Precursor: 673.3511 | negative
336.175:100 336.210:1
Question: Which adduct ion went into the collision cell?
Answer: [2M-H]-
Question: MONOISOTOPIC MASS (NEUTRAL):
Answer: 337.1802
Question: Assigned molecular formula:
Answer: C17H24FN3O3
Question: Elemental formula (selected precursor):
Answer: C34H47F2N6O6-
Question: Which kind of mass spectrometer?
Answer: Bruker timsTOF Pro 2
Question: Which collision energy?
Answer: 20 eV
Question: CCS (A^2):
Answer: 257.5
